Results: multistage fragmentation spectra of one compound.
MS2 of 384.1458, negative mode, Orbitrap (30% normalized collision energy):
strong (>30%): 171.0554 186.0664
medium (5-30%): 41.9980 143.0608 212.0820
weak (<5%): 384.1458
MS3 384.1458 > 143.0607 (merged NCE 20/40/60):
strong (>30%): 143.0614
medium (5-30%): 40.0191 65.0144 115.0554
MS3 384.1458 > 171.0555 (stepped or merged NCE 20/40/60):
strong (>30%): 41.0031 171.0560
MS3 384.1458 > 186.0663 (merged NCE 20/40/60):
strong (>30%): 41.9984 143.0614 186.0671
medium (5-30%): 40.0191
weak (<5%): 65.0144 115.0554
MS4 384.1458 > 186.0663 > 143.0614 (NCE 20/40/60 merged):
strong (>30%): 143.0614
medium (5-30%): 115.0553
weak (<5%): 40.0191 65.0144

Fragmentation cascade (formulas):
C22H18N5O2- -(C13H11N3O2)-> C9H7N2-
C22H18N5O2- -(C12H11N3O)-> C10H7N2O-
C22H18N5O2- -(C12H10N2O)-> C10H8N3O- -(CHNO)-> C9H7N2-
- which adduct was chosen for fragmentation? [M-H]-
- Elemental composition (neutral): C22H19N5O2
- Compound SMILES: O=C(NCCn1nc(-c2ccccc2)ccc1=O)c1cc(-c2ccccc2)n[nH]1
